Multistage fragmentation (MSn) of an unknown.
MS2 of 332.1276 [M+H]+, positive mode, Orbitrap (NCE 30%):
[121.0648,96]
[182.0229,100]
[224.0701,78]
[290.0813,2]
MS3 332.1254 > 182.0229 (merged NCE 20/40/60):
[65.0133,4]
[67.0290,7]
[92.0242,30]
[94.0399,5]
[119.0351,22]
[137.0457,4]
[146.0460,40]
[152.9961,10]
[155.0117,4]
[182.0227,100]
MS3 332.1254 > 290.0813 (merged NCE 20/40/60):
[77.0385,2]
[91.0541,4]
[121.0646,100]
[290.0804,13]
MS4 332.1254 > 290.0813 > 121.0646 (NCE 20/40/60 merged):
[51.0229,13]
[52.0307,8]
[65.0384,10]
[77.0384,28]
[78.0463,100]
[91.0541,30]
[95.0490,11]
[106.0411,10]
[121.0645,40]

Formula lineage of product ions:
C16H19ClN5O+ -(C10H14O)-> C6H5ClN5+
C16H19ClN5O+ -(C3H6)-> C13H13ClN5O+ -(C5H4ClN5)-> C8H9O+
Best-fit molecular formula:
C16H18ClN5O
Propose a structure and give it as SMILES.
COc1ccc(CNc2nc(Cl)nc3c2ncn3C(C)C)cc1
